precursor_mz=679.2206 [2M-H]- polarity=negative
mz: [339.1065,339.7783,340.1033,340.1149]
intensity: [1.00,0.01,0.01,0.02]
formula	C15H15F3N4O2
precursor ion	C30H29F6N8O4-
instrument	Bruker timsTOF Pro 2
collision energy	40 eV
ccs	255.9
